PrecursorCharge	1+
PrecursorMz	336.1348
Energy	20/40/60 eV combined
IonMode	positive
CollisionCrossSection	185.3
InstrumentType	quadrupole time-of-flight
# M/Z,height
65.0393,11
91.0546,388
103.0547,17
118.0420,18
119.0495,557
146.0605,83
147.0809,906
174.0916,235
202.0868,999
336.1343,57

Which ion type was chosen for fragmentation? [M+H]+
Monoisotopic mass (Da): 335.1270
What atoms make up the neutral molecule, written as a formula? C19H17N3O3
For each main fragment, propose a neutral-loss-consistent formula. 202.0868 C12H12NO2+, 174.0916 C11H12NO+, 146.0605 C9H8NO+, 119.0495 C8H7O+, 91.0546 C7H7+
Inferred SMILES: CCOc1ccc(-c2nc(Cn3ccc(C)c(C#N)c3=O)co2)cc1
